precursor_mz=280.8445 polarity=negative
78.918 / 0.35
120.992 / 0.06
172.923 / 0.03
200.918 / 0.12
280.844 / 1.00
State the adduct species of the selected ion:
[M-H]-
What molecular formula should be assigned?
C6H4Br2O3
Product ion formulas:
200.918 C6H2BrO3-; 172.923 C5H2BrO2-; 120.992 C6HO3-; 78.918 Br-
Q: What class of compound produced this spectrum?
Benzenoids > Phenols
Identify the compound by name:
2,4-dibromobenzene-1,3,5-triol
Structure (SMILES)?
Oc1cc(O)c(Br)c(O)c1Br
Instrument:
Orbitrap ID-X
Collision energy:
NCE 20%
